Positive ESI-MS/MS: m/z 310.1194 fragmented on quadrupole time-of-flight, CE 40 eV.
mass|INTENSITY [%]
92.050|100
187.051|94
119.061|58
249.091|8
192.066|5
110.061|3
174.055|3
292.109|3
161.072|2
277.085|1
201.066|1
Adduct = [M+H]+
Precursor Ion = C17H16N3O3+
Formula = C17H15N3O3
Smiles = COc1ccc(NC(=O)c2cnc3c(C)cccn3c2=O)cc1
